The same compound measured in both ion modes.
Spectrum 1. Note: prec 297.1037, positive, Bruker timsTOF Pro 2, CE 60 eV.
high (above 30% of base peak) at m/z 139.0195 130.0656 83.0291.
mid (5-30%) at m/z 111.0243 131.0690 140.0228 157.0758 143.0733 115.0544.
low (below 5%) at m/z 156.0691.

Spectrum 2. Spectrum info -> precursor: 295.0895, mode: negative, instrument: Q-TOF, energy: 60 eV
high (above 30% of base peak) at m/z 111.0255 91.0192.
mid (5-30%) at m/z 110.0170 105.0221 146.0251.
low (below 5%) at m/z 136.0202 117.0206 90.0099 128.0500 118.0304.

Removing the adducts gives 296.0964 from 297.1037 as [M+H]+; 296.0968 from 295.0895 as [M-H]-.
{"formula": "C17H13FN2O2", "fragments": "from the [M-H]- precursor, 146.0251 C8H4NO2-; 111.0255 C6H4FO-; 110.0170 C6H3FO-; 105.0221 C6H3NO-; 91.0192 C6H3O-", "smiles": "O=C(NCc1ccnc2ccccc12)c1ccc(O)cc1F"}
